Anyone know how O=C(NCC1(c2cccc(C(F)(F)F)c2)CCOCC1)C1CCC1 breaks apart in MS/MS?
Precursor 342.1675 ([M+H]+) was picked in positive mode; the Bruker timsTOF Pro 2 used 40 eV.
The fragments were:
# Dominant (over 30%)
159.0419 [C8H6F3+] 197.0581 [C11H8F3+] 199.0729 [C11H10F3+]
# Intermediate (5 to 30%)
83.0495 [C5H7O+] 100.0759 [C5H10NO+] 173.0576 [C9H8F3+] 177.0506 [C11H7F2+] 179.0677 205.0827 [C13H11F2+] 213.0895 [C12H12F3+] 225.0881 [C13H12F3+] 243.1002 [C13H14F3O+]
Collision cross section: 177.6
